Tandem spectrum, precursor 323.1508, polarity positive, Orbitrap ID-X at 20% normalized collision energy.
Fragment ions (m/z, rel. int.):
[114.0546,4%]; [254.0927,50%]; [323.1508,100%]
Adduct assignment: [M+H]+
Proposed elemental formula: C18H18N4O2
For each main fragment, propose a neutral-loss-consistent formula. 114.0546 C5H8NO2+
Compute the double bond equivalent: 12
Title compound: 7-methyl-2-(4-morpholinylcarbonyl)-5-phenylpyrazolo[1,5-a]pyrimidine
Q: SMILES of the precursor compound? Cc1cc(-c2ccccc2)nc2cc(C(=O)N3CCOCC3)nn12
